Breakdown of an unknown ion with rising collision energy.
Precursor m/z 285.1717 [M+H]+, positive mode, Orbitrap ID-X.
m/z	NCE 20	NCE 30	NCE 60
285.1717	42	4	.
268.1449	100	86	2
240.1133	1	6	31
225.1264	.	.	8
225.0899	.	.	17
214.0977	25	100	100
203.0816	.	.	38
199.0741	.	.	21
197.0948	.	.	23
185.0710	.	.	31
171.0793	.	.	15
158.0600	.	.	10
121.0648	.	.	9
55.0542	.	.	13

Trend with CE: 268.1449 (C16H18N3O+) dominant early, 214.0977 (C12H12N3O+) dominant late.
- Give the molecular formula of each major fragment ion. 268.1449 C16H18N3O+; 240.1133 C14H14N3O+; 225.0899 C13H11N3O+; 214.0977 C12H12N3O+; 199.0741 C11H9N3O+; 197.0948 C12H11N3+; 185.0710 C11H9N2O+; 171.0793 C10H9N3+
- Formula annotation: C16H20N4O
- Name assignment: 1-[4-(4-methoxyphenyl)pyrimidin-2-yl]piperidin-4-amine
- Which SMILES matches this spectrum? COc1ccc(-c2ccnc(N3CCC(N)CC3)n2)cc1
